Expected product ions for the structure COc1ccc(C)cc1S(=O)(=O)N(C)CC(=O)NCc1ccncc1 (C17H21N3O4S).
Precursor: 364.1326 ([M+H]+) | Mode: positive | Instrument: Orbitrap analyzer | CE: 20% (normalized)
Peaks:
364.132	100
228.069	14
203.037	3
185.027	4
149.071	2
119.060	8
44.049	9
